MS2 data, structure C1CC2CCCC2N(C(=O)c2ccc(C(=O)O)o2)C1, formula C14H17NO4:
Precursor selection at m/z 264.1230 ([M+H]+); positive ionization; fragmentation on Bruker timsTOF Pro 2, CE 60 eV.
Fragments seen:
[65.0391, 8] [C5H5+] [67.0182, 5] [C4H3O+] [67.0546, 32] [C5H7+] [77.0389, 6] [C6H5+] [79.0545, 20] [C6H7+] [81.0702, 10] [C6H9+] [91.0544, 5] [C7H7+] [95.0131, 80] [C5H3O2+] [111.0071, 3] [C5H3O3+] [139.0029, 100] [C6H3O4+].
